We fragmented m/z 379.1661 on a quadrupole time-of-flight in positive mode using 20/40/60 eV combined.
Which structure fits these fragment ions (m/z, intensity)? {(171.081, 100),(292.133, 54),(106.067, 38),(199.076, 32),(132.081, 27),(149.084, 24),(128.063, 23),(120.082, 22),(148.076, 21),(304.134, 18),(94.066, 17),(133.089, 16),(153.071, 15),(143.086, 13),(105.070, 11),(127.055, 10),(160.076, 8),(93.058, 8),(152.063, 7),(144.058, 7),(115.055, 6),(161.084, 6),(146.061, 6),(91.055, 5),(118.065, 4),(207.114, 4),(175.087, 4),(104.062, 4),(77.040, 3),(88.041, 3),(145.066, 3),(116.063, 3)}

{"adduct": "[M+H]+", "formula": "C22H22N2O4", "smiles": "COC(=O)NCc1ccc(NC(=O)C(C)Oc2cccc3ccccc23)cc1"}
